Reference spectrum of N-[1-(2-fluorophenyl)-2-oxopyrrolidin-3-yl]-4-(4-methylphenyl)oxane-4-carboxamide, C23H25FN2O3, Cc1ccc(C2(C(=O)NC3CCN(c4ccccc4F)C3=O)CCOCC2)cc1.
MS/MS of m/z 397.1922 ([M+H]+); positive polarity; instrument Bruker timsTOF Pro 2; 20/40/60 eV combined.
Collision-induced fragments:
strong (>30%): 105.0710 117.0709 145.1022 175.1127 195.0938 397.1934
medium (5-30%): 119.0866 131.0864
CCS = 197.6
